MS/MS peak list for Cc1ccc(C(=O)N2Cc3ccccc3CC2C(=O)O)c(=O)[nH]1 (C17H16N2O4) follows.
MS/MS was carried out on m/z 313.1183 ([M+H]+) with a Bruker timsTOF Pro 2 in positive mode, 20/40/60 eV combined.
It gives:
strong (>30%): 132.0817 [C9H10N+] 136.0400 [C7H6NO2+]
medium (5-30%): 80.0500 [C5H6N+] 108.0448 [C6H6NO+] 130.0661 [C9H8N+] 267.1135 [C16H15N2O2+]
weak (<5%): 154.0515 178.0850 [C10H12NO2+] 295.1079 [C17H15N2O3+]
